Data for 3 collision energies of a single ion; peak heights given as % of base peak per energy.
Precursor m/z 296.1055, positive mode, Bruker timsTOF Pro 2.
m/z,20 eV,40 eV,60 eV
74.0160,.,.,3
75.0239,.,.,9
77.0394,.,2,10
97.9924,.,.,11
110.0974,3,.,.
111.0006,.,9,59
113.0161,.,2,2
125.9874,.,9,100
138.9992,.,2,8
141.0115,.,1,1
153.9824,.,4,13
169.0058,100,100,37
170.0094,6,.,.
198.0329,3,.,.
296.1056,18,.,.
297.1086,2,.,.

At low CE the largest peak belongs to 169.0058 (C8H6ClO2+); by high CE, 125.9874 (C6H3ClO+) is largest.
How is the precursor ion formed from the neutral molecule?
[M+H]+
Interpreted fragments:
169.0058 C8H6ClO2+; 153.9824 C7H3ClO2+; 125.9874 C6H3ClO+; 111.0006 C6H4Cl+; 97.9924 C5H3Cl+; 77.0394 C6H5+
Proposed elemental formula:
C15H18ClNO3
Best-matching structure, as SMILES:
COc1cc(Cl)ccc1C(=O)N1CCC12CCCOC2
State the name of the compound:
1-(4-chloro-2-methoxybenzoyl)-6-oxa-1-azaspiro[3.5]nonane
